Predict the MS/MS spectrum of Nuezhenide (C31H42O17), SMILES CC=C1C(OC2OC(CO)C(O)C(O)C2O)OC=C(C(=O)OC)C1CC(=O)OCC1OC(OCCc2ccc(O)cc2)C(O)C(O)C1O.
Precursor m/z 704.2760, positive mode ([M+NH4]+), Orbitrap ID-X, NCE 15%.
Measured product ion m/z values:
(121.0648) 2 (C8H9O+)
(151.0390) 3 (C8H7O3+)
(165.0549) 28 (C9H9O3+)
(193.0499) 3 (C10H9O4+)
(207.0654) 10 (C11H11O4+)
(211.0603) 3 (C10H11O5+)
(225.0761) 69 (C11H13O5+)
(243.0867) 4 (C11H15O6+)
(303.1225) 3 (C17H19O5+)
(333.0970) 2 (C17H17O7+)
(337.0917) 3 (C16H17O8+)
(345.1332) 3 (C19H21O6+)
(351.1076) 9 (C17H19O8+)
(355.1026) 9 (C16H19O9+)
(369.1185) 100 (C17H21O9+)
(387.1292) 26 (C17H23O10+)
(475.1604) 3 (C24H27O10+)
(489.1757) 8 (C25H29O10+)
(507.1863) 9 (C25H31O11+)
